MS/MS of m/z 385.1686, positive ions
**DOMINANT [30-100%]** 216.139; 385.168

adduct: [M+H]+
formula: C22H25ClN2O2
fragments: 216.139 C14H18NO+
smiles: CC(C(=O)NCc1ccc(Cl)cc1)N1CC2(CCOCC2)c2ccccc21
instrument: Bruker timsTOF Pro 2
collision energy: 20 eV
ccs: 195.2
